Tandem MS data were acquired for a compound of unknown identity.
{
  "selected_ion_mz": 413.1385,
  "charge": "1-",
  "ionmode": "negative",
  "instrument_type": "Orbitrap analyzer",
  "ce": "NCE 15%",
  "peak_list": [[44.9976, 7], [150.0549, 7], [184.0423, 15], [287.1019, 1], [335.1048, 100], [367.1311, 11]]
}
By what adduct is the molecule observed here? [M+HCOO]-
What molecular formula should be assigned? C17H24N2O5S
Give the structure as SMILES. COC(=O)C(CCSC)NC(=O)CCNC(=O)c1cccc(OC)c1
